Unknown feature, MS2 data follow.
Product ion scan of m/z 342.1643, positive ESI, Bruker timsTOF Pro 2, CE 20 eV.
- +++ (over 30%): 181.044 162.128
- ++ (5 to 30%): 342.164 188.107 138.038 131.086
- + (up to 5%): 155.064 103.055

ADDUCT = [M+H]+
FORMULA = C19H23N3OS
SMILES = N(Cc1nc(C2CC2)cs1)C(=O)N(C)CC1(c2ccccc2)CC1
